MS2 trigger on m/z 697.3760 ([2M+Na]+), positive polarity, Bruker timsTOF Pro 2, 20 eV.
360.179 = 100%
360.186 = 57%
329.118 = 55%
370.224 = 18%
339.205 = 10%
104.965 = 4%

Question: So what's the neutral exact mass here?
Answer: 337.1921
Question: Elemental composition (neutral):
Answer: C18H28ClN3O
